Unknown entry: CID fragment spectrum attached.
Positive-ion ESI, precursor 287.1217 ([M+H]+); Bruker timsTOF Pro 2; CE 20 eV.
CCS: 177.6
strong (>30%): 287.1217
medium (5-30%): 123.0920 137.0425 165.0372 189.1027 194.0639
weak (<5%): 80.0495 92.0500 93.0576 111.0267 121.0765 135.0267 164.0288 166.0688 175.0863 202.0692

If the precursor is [M+H]+, then M = 287.1217 - 1.0073 = 286.1144 Da.
Considering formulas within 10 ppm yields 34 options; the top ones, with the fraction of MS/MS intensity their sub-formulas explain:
C16H18N2OS +1.5 ppm, 96%
C13H19FN2O2S -2.5 ppm, 93%
C9H15FN8S +6.9 ppm, 58%
Preferred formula C16H18N2OS -- +1.5 ppm, RDBE 9, strongest fragment support.
Working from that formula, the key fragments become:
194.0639 C10H12NOS+, loss of C6H7N
189.1027 C11H13N2O+, loss of C5H6S
165.0372 C9H9OS+, loss of C7H10N2
137.0425 C8H9S+, loss of C8H10N2O
123.0920 C7H11N2+, loss of C9H8OS
Candidate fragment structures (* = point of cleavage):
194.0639 *N(C)C(=O)C1CC1c1ccc(C)s1
189.1027 *C1CC1C(=O)N(C)Cc1ccncc1
165.0372 *C(=O)C1CC1c1ccc(C)s1
137.0425 *C1CC1c1ccc(C)s1
Here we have N-methyl-2-(5-methylthiophen-2-yl)-N-[(pyridin-4-yl)methyl]cyclopropane-1-carboxamide, C16H18N2OS, whose SMILES is Cc1ccc(C2CC2C(=O)N(C)Cc2ccncc2)s1.
